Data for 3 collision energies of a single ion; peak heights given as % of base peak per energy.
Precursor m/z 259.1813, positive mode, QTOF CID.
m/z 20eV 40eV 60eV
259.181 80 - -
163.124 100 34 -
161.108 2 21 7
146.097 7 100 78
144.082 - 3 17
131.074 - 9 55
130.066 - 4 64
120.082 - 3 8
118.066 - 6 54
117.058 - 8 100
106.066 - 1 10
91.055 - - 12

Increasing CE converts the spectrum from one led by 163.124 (C10H15N2+) to one led by 117.058 (C8H7N+).
adduct: [M+H]+
fragments: 163.124 C10H15N2+; 161.108 C10H13N2+; 146.097 C10H12N+; 144.082 C10H10N+; 131.074 C9H9N+; 130.066 C9H8N+; 118.066 C8H8N+; 117.058 C8H7N+
formula: C16H22N2O
smiles: O=C(CC1CCC1)N1CCC(c2ccccn2)CC1
